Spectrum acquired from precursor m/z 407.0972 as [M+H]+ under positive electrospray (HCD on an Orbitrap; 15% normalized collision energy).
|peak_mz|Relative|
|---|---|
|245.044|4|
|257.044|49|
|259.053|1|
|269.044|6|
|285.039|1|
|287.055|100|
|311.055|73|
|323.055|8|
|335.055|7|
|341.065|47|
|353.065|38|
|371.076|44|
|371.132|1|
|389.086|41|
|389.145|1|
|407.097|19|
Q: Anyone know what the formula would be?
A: C19H18O10
Q: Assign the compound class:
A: Organoheterocyclic compounds / Benzopyrans
Q: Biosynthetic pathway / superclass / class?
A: Shikimates and Phenylpropanoids; Xanthones; Plant xanthones
Q: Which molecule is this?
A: Neolancerin
Q: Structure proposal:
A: O=c1c2cc(O)ccc2oc2cc(O)c(C3OC(CO)C(O)C(O)C3O)c(O)c12
Q: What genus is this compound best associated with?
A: Hypericum
